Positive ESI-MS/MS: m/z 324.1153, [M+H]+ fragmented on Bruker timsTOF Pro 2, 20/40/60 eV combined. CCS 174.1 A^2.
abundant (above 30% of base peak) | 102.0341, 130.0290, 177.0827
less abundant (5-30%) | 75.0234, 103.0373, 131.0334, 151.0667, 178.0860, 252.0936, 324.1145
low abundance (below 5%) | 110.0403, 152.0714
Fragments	252.0936 C15H11FN3+; 177.0827 C10H10FN2+; 151.0667 C8H8FN2+; 130.0290 C8H4NO+; 102.0341 C7H4N+
Formula	C18H14FN3O2
Groups	amide, lactam, nitrile, benzene ring, aryl fluoride
Smiles	N1(C)C(=O)CCN(C(=O)c2cccc(C#N)c2)c2ccc(F)cc21
